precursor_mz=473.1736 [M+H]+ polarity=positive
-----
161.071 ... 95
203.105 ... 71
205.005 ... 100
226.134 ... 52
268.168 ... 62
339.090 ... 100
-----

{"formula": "C27H25ClN4O2", "precursor_ion": "C27H26ClN4O2+", "fragments": "339.090 C19H16ClN2O2+, 226.134 C14H16N3+, 205.005 C11H6ClO2+", "instrument": "Orbitrap ID-X", "collision_energy": "45% (normalized)"}
